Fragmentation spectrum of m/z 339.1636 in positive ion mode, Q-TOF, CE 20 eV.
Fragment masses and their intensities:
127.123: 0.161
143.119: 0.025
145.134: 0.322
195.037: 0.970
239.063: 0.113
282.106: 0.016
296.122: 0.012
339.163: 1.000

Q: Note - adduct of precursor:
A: [M+H]+
Q: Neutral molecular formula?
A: C16H20F2N4O2
Q: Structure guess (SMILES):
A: CC1CN(CCO)CCN1C(=O)c1ccc2[nH]c(C(F)F)nc2c1
